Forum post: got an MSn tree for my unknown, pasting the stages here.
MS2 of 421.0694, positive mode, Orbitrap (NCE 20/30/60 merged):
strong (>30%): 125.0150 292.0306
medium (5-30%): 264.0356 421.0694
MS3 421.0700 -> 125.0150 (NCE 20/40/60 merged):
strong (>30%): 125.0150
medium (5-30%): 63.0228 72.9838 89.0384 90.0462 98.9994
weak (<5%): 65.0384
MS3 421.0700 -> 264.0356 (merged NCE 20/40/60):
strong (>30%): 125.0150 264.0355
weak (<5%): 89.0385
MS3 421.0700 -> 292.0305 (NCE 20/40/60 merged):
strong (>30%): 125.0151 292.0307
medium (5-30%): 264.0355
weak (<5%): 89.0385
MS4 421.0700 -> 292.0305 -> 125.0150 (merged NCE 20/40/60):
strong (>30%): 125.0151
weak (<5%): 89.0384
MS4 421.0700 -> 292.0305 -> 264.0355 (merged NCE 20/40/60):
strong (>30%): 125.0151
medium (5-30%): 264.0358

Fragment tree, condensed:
C19H16ClF2N4OS+ -(C12H10F2N4OS)-> C7H6Cl+
C19H16ClF2N4OS+ -(C7H5F2NO)-> C12H11ClN3S+
Adduct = [M+H]+
Formula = C19H15ClF2N4OS
Smiles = c1cc(F)cc(NC(=O)CSc2cc(NCc3ccc(Cl)cc3)ncn2)c1F
